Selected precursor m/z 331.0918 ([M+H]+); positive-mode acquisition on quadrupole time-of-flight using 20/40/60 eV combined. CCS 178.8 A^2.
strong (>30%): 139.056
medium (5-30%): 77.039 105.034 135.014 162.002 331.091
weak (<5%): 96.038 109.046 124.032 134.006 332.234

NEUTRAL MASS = 330.0838
PRECURSOR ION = C17H16FN2O2S+
FORMULA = C17H15FN2O2S
GROUPS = amide; methoxy; benzene ring; thiazole; aryl fluoride
SMILES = c1(CN(C)C(=O)c2ccc3ncsc3c2)ccc(OC)c(F)c1
